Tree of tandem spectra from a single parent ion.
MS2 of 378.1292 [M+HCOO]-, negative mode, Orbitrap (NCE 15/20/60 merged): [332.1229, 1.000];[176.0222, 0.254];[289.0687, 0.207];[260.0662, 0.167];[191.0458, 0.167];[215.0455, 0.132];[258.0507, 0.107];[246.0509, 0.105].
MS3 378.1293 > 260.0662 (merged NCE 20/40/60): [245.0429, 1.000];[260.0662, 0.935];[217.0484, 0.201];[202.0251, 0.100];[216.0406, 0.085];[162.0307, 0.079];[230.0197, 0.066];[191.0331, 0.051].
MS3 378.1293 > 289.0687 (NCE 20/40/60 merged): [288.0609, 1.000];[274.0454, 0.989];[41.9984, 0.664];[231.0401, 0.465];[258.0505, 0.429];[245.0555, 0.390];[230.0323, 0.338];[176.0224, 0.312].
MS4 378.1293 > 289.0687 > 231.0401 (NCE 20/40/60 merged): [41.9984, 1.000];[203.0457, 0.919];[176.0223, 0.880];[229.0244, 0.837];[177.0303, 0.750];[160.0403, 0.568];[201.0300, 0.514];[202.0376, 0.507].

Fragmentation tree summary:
C17H20N3O7- -(C5H10O3)-> C12H10N3O4-
C17H20N3O7- -(C4H9O2)-> C13H11N3O5- -(C2H4NO)-> C11H7N2O4-
Formula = C16H19N3O5
Smiles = O=c1c2c(nc3n1C(C)C(=O)NC3(O)C(C)C)OC=CC(OC)=C2
